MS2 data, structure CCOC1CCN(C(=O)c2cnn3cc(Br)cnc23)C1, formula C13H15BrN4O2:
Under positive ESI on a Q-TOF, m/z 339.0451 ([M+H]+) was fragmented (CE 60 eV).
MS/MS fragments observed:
#M/Z, Height, Annotation
195.9509, 100.0, C6H3BrN3+
223.9456, 81.4, C7H3BrN3O+
117.0326, 36.1, 
168.9399, 26.7, 
116.9334, 21.2, 
143.9448, 15.6, 
145.0279, 10.9, 
141.9295, 5.7, 
90.0216, 4.3, 
117.9288, 4.0, 
118.0161, 2.2, 
Ion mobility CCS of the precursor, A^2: 166.4
